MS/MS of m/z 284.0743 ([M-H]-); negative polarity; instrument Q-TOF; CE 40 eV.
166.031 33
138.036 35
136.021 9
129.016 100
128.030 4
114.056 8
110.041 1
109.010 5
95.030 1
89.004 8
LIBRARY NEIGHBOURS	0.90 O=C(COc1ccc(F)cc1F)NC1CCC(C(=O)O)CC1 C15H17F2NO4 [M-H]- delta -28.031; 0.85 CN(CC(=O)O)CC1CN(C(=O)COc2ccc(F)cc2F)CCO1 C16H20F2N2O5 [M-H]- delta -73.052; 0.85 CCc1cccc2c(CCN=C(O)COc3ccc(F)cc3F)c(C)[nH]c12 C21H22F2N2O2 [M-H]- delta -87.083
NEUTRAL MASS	285.0813
CANDIDATE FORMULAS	C8H19N3O4S2 (-0.4 ppm), C13H13F2NO4 (+1.1 ppm), C11H15F4NOS (+1.9 ppm), C12H11N7S (+6.7 ppm); 32 CHNOPSFCl formulas within 10 ppm
FORMULA	C13H13F2NO4
RDBE	7
SMILES	O=C(COc1ccc(F)cc1F)NC1CC(C(=O)O)C1
